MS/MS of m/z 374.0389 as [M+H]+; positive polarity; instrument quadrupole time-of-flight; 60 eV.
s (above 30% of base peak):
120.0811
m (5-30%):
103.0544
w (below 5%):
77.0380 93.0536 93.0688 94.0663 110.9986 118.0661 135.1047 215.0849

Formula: C16H17Cl2NO3S
Smiles: COc1c(S(=O)(=O)Nc2ccccc2C(C)C)ccc(Cl)c1Cl
